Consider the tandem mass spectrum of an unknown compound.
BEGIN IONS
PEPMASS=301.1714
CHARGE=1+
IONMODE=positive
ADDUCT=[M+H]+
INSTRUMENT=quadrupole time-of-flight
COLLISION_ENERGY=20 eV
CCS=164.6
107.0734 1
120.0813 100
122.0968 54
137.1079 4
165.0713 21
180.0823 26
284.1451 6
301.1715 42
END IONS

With [M+H]+ as the ion type, we get M = 301.1714 - 1.0073 = 300.1641.
Mass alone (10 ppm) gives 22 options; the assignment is C18H21FN2O, error +1.1 ppm, RDBE 9.
Going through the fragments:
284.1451 C18H19FNO+, loss of ammonia (H3N)
180.0823 C10H11FNO+, loss of C8H11N
165.0713 C10H10FO+, loss of C8H12N2
122.0968 C8H12N+, loss of C10H10FNO
120.0813 C8H10N+, loss of C10H12FNO
Fragment-to-structure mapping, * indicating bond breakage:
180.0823 *NC1CCc2c1ccc(OC)c2F
165.0713 *C1CCc2c1ccc(OC)c2F
122.0968 *Cc1cnc(C)cc1C
120.0813 *Cc1cnc(C)cc1C
Record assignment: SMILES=COc1ccc2c(c1F)CCC2NCc1cnc(C)cc1C; formula=C18H21FN2O
